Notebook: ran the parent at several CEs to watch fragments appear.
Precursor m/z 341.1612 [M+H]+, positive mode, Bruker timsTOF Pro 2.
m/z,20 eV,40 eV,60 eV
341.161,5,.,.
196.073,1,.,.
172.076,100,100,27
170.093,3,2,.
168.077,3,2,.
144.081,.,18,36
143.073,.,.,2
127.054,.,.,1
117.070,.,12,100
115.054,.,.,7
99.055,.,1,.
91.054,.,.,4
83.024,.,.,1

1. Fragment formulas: 172.076 C11H10NO+; 144.081 C10H10N+
2. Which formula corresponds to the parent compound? C18H20N4O3
3. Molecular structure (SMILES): Cc1nnc(C2CN(C(=O)c3cc4c(C)c(C)ccc4[nH]3)CCO2)o1
